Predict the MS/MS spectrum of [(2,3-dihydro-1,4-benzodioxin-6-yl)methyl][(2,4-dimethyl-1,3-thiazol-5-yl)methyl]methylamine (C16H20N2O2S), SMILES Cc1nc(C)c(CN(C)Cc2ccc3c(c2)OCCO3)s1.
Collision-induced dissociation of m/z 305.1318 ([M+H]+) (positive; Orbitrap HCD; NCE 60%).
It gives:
above 30% of base peak:
126.0377 [C6H8NS+] 149.0604 [C9H9O2+]
5-30%:
85.0109 93.0701 [C7H9+] 121.0653 [C8H9O+] 123.0446 [C7H7O2+]
below 5%:
44.9795 91.0544 [C7H7+] 95.0494 [C6H7O+] 103.0545 [C8H7+] 105.0339 [C7H5O+] 131.0498 [C9H7O+]
